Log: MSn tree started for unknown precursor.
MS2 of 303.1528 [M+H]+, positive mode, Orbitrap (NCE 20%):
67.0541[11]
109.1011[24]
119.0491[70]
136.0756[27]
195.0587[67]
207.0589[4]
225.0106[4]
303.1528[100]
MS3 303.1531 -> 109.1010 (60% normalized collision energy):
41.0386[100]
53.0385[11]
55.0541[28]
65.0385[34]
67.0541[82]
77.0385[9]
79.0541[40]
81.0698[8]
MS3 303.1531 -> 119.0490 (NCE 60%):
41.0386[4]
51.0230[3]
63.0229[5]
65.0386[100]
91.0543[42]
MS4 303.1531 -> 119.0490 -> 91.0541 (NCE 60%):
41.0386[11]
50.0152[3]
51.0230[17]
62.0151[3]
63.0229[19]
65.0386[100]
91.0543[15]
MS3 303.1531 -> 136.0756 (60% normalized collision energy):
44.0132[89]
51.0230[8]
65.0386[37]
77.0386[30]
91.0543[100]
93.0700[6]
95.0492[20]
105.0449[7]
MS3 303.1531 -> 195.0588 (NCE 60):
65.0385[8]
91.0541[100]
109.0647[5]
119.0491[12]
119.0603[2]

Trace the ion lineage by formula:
C17H23N2OS+ -(C9H10N2OS)-> C8H13+
C17H23N2OS+ -(C9H16N2S)-> C8H7O+ -(CO)-> C7H7+
C17H23N2OS+ -(C9H13NS)-> C8H10NO+
C17H23N2OS+ -(C8H12)-> C9H11N2OS+
Q: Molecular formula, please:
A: C17H22N2OS
Q: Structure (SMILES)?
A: Cc1ccccc1C(=O)NC(=S)NCCC1=CCCCC1
